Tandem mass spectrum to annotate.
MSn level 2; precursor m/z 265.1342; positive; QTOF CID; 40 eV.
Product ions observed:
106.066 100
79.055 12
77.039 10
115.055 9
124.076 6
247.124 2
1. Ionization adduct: [M+H-NH3]+
2. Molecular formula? C17H19N3O
3. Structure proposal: Cc1cnc(C(=O)NC2Cc3ccccc3C2N)c(C)c1
